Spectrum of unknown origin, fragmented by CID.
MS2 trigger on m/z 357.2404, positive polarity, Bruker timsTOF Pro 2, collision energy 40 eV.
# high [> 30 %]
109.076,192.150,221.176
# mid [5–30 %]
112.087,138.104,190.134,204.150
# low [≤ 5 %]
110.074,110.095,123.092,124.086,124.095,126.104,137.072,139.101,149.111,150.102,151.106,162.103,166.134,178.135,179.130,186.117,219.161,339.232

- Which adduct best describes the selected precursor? [M+H]+
- Formula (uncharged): C19H28N6O
- Report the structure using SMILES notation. C(C(=O)N1CC(c2nc(C(C)C)n[nH]2)C(C2CC2)C1)c1cnn(C)c1C
